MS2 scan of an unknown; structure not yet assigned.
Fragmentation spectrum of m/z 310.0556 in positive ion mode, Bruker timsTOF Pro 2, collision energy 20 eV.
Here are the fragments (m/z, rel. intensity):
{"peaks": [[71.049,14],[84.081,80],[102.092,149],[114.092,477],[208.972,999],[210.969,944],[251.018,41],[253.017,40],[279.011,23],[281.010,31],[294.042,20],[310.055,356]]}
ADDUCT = [M+H]+
FORMULA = C13H16BrN3O
SMILES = c1(Br)ccc(NCC(C)(C)C(=O)NC)c(C#N)c1
